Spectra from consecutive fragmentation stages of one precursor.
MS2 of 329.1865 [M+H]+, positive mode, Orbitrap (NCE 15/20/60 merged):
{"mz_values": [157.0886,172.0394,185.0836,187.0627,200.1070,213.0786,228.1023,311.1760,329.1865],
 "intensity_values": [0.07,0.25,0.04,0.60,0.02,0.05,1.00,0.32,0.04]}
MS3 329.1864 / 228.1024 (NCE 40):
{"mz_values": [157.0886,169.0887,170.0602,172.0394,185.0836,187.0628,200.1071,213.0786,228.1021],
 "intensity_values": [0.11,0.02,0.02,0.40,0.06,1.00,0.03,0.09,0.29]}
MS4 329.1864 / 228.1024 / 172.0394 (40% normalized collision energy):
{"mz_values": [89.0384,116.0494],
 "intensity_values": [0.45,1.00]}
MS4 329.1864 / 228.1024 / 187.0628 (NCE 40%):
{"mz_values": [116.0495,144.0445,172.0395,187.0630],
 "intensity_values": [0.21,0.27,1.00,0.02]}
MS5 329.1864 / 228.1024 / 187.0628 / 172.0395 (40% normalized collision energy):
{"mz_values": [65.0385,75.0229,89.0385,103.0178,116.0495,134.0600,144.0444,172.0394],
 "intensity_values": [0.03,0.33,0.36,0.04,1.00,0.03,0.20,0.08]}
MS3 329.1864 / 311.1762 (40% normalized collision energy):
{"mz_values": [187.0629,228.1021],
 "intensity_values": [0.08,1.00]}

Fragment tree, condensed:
C19H25N2O3+, minus C5H11NO gives C14H14NO2+, minus C4H8 gives C10H6NO2+
C19H25N2O3+, minus C5H11NO gives C14H14NO2+, minus C3H5 gives C11H9NO2+, minus CH3 gives C10H6NO2+
C19H25N2O3+, minus H2O gives C19H23N2O2+
Which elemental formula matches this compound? C19H24N2O3. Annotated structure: COc1ccc2c(c1)c(C(=O)NCC(O)C1CC1)c(C)n2C1CC1.
